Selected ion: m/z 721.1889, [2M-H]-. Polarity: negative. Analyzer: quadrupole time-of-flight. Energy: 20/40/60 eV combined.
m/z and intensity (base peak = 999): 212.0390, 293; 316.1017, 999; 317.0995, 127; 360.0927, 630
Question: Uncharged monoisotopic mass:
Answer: 361.0984
Question: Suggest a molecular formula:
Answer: C18H19NO5S
Question: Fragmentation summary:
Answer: 316.1017 C17H18NO3S-; 212.0390 C9H10NO3S-
Question: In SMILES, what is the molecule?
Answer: CC1Cc2cc(S(=O)(=O)NCc3ccccc3CC(=O)O)ccc2O1
